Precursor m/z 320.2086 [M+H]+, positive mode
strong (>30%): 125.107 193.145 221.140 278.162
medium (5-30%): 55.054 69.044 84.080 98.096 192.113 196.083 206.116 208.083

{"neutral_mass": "319.2008", "candidate_formulas": "C16H25N5O2 (+1.6 ppm), C14H30N3O3P (-3.6 ppm), C15H30ClN3O2 (-4.2 ppm), C11H26ClN9 (+4.2 ppm); 6 CHNOPSFCl formulas within 5 ppm", "formula": "C16H25N5O2", "precursor_ion": "C16H26N5O2+", "smiles": "CCCn1c(N2CCCCCC2)nc2c1c(=O)n(C)c(=O)n2C", "instrument": "Orbitrap ID-X", "collision_energy": "NCE 60%"}
